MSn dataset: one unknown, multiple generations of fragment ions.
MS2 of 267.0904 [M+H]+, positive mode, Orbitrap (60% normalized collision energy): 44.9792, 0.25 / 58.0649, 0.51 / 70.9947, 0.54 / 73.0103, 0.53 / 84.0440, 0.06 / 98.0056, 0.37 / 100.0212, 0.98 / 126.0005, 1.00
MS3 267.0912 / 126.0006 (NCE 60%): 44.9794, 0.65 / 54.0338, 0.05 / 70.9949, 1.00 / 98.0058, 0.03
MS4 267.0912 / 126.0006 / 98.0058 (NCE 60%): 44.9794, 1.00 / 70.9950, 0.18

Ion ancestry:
C11H15N4O2S+, minus C6H11N3O gives C5H4NOS+, minus CO gives C4H4NS+
- Empirical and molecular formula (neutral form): C11H14N4O2S
- Predicted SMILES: Cc1nc(C(C)(C)NC(=O)c2scnc2C)no1
